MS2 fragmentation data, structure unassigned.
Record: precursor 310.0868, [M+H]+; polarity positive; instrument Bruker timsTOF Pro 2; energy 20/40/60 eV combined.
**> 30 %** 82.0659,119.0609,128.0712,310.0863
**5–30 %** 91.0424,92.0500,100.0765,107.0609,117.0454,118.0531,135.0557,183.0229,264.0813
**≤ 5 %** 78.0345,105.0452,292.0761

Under [M+H]+, neutral M equals 310.0868 - 1.0073 = 309.0795 Da.
Formula: C13H15N3O4S, +3.9 ppm, RDBE 8 (one of 58 candidates at 10 ppm).
Can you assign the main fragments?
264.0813 C12H14N3O2S+, loss of formic acid (or H2O + CO) (CH2O2)
128.0712 C6H10NO2+, loss of C7H6N2O2S
119.0609 C7H7N2+, loss of C6H9NO4S
118.0531 C7H6N2+, loss of C6H10NO4S
82.0659 C5H8N+, loss of C8H8N2O4S
Compound: Cc1ncc(S(=O)(=O)N2CC(C)C(C(=O)O)C2)cc1C#N; Formula: C13H15N3O4S
